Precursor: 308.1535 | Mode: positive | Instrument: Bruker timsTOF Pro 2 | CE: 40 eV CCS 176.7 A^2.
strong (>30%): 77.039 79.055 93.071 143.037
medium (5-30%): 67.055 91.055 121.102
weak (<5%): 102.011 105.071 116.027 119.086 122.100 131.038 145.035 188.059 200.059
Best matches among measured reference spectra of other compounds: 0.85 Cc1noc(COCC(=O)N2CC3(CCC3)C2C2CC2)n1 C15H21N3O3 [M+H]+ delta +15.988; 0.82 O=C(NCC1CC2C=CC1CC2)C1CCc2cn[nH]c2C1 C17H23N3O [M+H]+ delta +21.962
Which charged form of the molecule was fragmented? [M+H]+
Suggest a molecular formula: C16H22ClN3O
Formula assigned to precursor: C16H23ClN3O+
Precursor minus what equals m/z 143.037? C10H15NO
What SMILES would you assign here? Cc1nn(CC(=O)N2CC3(CCC3)C2C2CC2)c(C)c1Cl
Proper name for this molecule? 2-(4-chloro-3,5-dimethyl-1H-pyrazol-1-yl)-1-{1-cyclopropyl-2-azaspiro[3.3]heptan-2-yl}ethan-1-one
